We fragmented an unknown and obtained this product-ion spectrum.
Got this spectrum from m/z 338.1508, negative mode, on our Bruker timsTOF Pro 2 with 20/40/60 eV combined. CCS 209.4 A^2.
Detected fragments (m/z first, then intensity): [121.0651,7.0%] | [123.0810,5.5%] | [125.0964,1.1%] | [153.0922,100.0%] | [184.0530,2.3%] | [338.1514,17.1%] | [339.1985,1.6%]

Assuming [M-H]-, subtracting the adduct gives 338.1508 + 1.0073 = 339.1581 Da for the neutral.
Mass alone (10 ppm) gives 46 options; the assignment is C19H21N3O3, error -0.6 ppm, RDBE 11.
Going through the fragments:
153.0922 C9H13O2-, loss of C10H7N3O
123.0810 C8H11O-, loss of C11H9N3O2
121.0651 C8H9O-, loss of C11H11N3O2
Output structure COC(=O)C1(C(=O)Nc2cnn(-c3ccccc3)c2)CC2(CCC2)C1, formula C19H21N3O3.
